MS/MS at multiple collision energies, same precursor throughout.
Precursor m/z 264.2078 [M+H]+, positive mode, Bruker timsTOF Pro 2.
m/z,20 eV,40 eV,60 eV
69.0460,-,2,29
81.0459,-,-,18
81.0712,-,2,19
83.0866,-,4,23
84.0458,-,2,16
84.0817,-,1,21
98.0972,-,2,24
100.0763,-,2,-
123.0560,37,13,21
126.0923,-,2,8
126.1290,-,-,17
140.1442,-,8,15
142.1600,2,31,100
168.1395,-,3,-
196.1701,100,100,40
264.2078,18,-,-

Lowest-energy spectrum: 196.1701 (C12H22NO+) on top. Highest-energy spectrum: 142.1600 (C9H20N+) on top.
FRAGMENTS: 196.1701 C12H22NO+, 142.1600 C9H20N+, 140.1442 C9H18N+, 126.1290 C8H16N+, 123.0560 C6H7N2O+, 98.0972 C6H12N+, 84.0817 C5H10N+, 84.0458 C4H6NO+
FORMULA: C15H25N3O
SMILES: CCCC1CCCN(C(=O)CCn2cccn2)CC1
